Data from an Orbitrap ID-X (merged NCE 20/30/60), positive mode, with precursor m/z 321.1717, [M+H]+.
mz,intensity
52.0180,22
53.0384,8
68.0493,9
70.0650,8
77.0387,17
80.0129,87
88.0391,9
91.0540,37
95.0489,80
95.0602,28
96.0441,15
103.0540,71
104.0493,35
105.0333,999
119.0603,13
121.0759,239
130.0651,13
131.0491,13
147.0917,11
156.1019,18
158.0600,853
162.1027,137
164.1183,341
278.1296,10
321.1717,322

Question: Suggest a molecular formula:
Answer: C19H20N4O
Question: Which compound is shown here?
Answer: 1-[(5-PHENYL-1,2-OXAZOL-4-YL)METHYL]-4-(PYRIDIN-2-YL)PIPERAZINE
Question: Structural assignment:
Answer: c1ccc(-c2oncc2CN2CCN(c3ccccn3)CC2)cc1
